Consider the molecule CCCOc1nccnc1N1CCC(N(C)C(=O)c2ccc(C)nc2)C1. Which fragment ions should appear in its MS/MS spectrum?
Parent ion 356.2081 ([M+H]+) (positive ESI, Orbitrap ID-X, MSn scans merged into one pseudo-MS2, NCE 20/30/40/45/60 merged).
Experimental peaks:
356.208 | 100 <C19H26N5O2+> / 120.044 | 82 <C7H6NO+> / 164.082 | 39 <C8H10N3O+> / 92.049 | 22 <C6H6N+> / 110.060 | 21 <C6H8NO+> / 65.038 | 18 <C5H5+> / 206.129 | 12 <C11H16N3O+> / 314.161 | 12 <C16H20N5O2+> / 124.050 | 10 <C5H6N3O+> / 147.055 | 5 <C8H7N2O+> / 133.076 | 5 <C8H9N2+> / 203.118 | 5 <C12H15N2O+> / 97.040 | 4 <C4H5N2O+> / 166.098 | 4 <C8H12N3O+> / 135.055 | 4 <C7H7N2O+> / 51.023 | 3 <C4H3+>
